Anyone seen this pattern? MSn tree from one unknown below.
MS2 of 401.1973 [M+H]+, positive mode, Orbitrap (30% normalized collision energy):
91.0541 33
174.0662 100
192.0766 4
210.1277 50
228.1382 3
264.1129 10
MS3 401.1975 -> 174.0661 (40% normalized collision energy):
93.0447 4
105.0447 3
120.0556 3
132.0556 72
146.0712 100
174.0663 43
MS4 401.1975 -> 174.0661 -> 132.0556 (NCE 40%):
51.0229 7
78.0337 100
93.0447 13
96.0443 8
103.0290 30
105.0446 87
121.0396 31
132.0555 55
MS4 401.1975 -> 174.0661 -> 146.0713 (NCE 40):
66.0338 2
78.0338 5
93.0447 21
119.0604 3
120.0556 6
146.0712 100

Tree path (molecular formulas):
C24H25N4O2+ -(C15H17NO)-> C9H8N3O+ -(C2H2O)-> C7H6N3+
C24H25N4O2+ -(C15H17NO)-> C9H8N3O+ -(CO)-> C8H8N3+
formula	C24H24N4O2
smiles	c1cnc2nc(CCC(=O)N(Cc3ccccc3)CC(O)c3ccccc3)[nH]c2c1
